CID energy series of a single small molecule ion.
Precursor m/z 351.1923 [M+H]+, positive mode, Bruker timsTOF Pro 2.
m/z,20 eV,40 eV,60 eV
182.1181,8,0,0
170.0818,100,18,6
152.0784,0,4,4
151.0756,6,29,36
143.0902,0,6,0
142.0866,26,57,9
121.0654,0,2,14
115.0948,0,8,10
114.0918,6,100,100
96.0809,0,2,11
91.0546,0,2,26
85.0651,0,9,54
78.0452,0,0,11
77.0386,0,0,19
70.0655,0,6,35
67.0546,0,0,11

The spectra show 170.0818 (C8H12NO3+) as the strongest signal at low energy, with 114.0918 (C6H12NO+) taking its place at high energy.
FRAGMENTS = 170.0818 C8H12NO3+; 151.0756 C9H11O2+; 142.0866 C7H12NO2+; 121.0654 C8H9O+; 114.0918 C6H12NO+; 96.0809 C6H10N+; 91.0546 C7H7+; 85.0651 C5H9O+
FORMULA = C18H26N2O5
SMILES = C1CCCC(O)C(=O)N1CC(=O)N(C)Cc1cc(OC)cc(OC)c1
